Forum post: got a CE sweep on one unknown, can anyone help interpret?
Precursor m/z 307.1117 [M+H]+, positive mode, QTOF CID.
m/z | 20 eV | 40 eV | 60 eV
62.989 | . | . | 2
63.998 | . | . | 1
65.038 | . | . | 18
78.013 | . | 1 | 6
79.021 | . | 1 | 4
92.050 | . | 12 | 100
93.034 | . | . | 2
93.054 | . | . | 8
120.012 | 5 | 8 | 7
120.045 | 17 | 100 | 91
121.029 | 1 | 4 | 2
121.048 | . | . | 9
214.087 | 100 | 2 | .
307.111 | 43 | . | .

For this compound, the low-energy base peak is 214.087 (C13H12NO2+) and the high-energy base peak is 92.050 (C6H6N+).
FRAGMENTS: 214.087 C13H12NO2+, 120.045 C7H6NO+, 92.050 C6H6N+, 65.038 C5H5+
FORMULA: C15H18N2O3S
SMILES: C#CCCCC(=O)Nc1ccc(C(=O)N=S(C)(C)=O)cc1
